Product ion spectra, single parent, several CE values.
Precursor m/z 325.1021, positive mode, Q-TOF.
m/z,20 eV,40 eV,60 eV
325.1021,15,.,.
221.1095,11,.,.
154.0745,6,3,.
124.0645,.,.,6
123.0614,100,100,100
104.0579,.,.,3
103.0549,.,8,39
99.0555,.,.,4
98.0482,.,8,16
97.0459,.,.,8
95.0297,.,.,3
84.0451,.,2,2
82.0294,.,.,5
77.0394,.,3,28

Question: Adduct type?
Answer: [M+H]+
Question: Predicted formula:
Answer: C15H17FN2O3S
Question: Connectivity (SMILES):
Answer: Cc1cc(NC(=O)C(C)S(=O)Cc2ccc(C)c(F)c2)on1
